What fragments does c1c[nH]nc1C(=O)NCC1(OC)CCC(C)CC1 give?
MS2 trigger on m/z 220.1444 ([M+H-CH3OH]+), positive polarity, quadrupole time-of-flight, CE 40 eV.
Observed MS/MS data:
small, 0-5%: 79.0554
medium, 5-30%: 109.1021,81.0709,67.0556
large, 30-100%: 95.0248
Collision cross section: 149.8
